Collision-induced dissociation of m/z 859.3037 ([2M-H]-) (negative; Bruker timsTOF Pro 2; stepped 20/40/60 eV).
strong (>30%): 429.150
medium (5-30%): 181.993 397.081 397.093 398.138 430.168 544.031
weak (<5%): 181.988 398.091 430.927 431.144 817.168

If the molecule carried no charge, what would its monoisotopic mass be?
430.1562
Proposed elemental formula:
C22H26N2O5S
